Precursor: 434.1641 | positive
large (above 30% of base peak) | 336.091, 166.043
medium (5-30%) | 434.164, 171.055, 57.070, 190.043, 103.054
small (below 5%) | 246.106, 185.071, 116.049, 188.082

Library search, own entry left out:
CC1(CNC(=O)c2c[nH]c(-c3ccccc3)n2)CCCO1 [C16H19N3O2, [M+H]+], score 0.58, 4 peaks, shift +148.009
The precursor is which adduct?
[M+H]+
neutral_monoisotopic_mass:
433.1572
Which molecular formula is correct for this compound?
C23H23N5O2S
What's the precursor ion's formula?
C23H24N5O2S+
Substructure-indicative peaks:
57.070 = butyl cation
Q: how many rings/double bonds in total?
15
Inferred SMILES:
CC(C)(C)CC(=O)Nc1cc(-c2cccs2)nn1-c1nc(=O)cc(-c2ccccc2)[nH]1
MS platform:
Orbitrap ID-X, MSn scans merged into one pseudo-MS2
Which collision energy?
merged NCE 20/30/40/60
